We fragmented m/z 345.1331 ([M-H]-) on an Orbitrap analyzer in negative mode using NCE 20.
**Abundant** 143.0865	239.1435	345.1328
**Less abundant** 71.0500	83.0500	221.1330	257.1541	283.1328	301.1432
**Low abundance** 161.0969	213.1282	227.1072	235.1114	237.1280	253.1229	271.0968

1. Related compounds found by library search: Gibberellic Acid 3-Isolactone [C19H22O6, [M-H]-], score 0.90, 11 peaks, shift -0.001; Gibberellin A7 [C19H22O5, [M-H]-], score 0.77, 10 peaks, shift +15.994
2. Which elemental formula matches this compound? C19H22O6
3. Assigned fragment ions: 257.1541 C17H21O2-; 239.1435 C17H19O-; 221.1330 C17H17-; 143.0865 C11H11-; 71.0500 C4H7O-
4. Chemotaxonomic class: Lipids and lipid-like molecules > Prenol lipids > Diterpenoids
5. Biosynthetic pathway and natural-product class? Terpenoids > Diterpenoids > Gibberellins
6. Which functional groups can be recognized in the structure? carboxylic acid, lactone, alcohol
7. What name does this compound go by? Gibberellins
8. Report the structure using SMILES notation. C=C1CC23CC1(O)CCC2C12C=CC(O)C(C)(C(=O)O1)C2C3C(=O)O
9. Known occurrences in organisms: Prunus persica, Prunus davidiana, Prunus cerasus, Prunus avium, among others
